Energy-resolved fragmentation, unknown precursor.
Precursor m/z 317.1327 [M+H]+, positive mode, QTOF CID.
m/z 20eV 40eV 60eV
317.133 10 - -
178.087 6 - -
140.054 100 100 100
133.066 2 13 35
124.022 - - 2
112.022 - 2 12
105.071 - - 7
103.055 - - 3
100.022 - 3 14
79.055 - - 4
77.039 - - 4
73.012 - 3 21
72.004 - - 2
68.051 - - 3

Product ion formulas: 140.054 C7H10NS+, 133.066 C9H9O+, 100.022 C4H6NS+. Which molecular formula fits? C17H20N2O2S. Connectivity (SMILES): Cc1csc(C(C)(C)NC(=O)Cc2ccc3c(c2)CCO3)n1.
